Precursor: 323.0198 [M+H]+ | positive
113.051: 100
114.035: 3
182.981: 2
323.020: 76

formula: C14H12BrFN2O
fragments: 113.051 C5H6FN2+
smiles: Cc1ccc(CC(=O)Nc2ccncc2F)cc1Br
instrument: Bruker timsTOF Pro 2
collision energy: 20 eV
